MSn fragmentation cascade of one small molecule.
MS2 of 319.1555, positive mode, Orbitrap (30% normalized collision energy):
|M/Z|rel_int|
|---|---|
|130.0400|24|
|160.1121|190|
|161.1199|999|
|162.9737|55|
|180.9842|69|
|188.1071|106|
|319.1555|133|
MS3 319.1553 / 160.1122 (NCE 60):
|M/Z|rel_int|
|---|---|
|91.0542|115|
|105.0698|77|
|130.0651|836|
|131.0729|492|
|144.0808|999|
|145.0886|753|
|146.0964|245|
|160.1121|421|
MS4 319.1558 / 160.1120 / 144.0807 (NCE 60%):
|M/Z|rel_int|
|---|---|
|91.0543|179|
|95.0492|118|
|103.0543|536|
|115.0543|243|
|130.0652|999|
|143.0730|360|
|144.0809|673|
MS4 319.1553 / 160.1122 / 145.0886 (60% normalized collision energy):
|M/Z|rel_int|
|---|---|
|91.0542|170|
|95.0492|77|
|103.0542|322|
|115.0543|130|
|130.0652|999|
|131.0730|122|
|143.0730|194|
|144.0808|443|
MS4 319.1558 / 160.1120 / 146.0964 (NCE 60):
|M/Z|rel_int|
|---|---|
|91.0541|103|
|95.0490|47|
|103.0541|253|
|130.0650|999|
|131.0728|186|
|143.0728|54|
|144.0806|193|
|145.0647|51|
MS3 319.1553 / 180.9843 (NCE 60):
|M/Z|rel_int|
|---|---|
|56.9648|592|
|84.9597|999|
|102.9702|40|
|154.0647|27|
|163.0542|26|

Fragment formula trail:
C19H19N4O+, minus C8H5N3O gives C11H14N+, minus CH4 gives C10H10N+
C19H19N4O+, minus C8H5N3O gives C11H14N+, minus CH3 gives C10H11N+
C19H19N4O+, minus C8H5N3O gives C11H14N+, minus CH2 gives C10H12N+
Q: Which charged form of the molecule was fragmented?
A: [M+H]+
Q: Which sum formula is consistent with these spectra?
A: C19H18N4O
Q: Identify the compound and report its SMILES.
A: c1(C(=O)N2CCCc3cc(C)cc(C)c32)nnc2ccccc2n1
